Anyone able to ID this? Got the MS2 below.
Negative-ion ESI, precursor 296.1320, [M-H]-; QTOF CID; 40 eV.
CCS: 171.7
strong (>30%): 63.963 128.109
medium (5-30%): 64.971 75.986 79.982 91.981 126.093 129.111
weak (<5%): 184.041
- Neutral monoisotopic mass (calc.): 297.1399
- Proposed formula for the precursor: C15H22NO3S-
- Write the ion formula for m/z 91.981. CH2NO2S-
- Anyone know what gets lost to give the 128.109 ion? C8H8O2S
- Write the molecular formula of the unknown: C15H23NO3S
- Annotation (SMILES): Cc1ccccc1CS(=O)(=O)NCC1(O)CCCCC1
